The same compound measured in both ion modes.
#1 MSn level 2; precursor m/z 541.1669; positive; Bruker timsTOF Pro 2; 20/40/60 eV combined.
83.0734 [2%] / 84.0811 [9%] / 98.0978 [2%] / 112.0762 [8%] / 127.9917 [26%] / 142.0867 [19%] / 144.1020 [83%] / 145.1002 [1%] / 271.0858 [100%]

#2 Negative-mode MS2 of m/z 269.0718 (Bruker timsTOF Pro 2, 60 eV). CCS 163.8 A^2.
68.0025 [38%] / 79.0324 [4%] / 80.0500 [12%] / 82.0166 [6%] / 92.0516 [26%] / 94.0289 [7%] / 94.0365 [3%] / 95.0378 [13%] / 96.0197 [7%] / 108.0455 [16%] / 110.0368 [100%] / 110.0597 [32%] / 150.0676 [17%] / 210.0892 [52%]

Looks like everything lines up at 270.0798 from 541.1669 as [2M+H]+; 270.0791 from 269.0718 as [M-H]- neutral.
FORMULA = C10H14N4O3S
FRAGMENTS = from the [M-H]- precursor, 110.0597 C6H8NO-; 108.0455 C6H6NO-; 92.0516 C6H6N-; 80.0500 C5H6N-; 68.0025 C2N2O-
SMILES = COC(=O)C1(C)CCN(C(=O)Nc2nncs2)C1
